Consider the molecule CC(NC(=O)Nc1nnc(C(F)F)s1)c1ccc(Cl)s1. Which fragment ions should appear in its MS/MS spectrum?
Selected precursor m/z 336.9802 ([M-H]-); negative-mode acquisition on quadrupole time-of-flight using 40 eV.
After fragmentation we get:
72.987 [6.8] 74.971 [4.2] 81.976 [4.8] 108.980 [2.8] 124.022 [8.5][C6H6NS-] 129.988 [32.6] 149.994 [100.0][C3H2F2N3S-]
